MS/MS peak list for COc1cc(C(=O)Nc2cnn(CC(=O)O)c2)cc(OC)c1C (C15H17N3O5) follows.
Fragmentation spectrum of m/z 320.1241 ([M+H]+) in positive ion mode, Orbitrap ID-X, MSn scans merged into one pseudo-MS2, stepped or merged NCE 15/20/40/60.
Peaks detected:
- tall [>30%]: 91.0542 [C7H7+], 179.0703 [C10H11O3+], 320.1238 [C15H18N3O5+]
- medium [5-30%]: 67.0290 [C3H3N2+], 109.0648 [C7H9O+], 122.0348 [C5H4N3O+], 123.0804 [C8H11O+], 136.0519 [C8H8O2+], 153.0909 [C9H13O2+], 168.0403 [C6H6N3O3+], 169.0860, 274.1187 [C14H16N3O3+]
